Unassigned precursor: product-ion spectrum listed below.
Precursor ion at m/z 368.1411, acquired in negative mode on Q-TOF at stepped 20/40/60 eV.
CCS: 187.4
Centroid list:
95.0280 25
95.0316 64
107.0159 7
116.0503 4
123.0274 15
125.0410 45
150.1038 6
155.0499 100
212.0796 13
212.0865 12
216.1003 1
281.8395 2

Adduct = [M-H]-
Precursor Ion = C20H19FN3O3-
Fragments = 125.0410 C7H6FO-, 116.0503 C8H6N-, 95.0316 C6H4F-
Formula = C20H20FN3O3
Groups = amide, methoxy, benzene ring, pyrazole, aryl fluoride
Name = 6-fluoro-2,3-dimethoxy-N-{1-[2-(1H-pyrazol-1-yl)phenyl]ethyl}benzamide
Smiles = COc1ccc(F)c(C(=O)NC(C)c2ccccc2-n2cccn2)c1OC
